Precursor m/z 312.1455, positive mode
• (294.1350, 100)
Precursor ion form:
[M+H]+
Predicted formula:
C16H17N5O2
Which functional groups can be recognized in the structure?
alcohol; benzene ring; imidazole; pyrimidine
Proposed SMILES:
Cn1cnc2c(NCC(O)c3ccc4c(c3)CCO4)ncnc21
Instrument:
Orbitrap ID-X
CE:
NCE 15
